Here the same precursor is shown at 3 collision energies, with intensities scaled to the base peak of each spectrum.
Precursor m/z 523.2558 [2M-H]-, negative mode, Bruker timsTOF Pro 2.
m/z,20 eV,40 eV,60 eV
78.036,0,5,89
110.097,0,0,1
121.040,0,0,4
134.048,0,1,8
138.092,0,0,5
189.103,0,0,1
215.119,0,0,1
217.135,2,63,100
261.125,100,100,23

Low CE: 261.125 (C14H17N2O3-) most intense. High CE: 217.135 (C13H17N2O-) most intense.
- MS2 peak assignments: 261.125 C14H17N2O3-, 217.135 C13H17N2O-, 78.036 C5H4N-
- State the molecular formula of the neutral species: C14H18N2O3
- Compound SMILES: O=C(O)CC1CCCN(C(=O)c2ccncc2)CC1
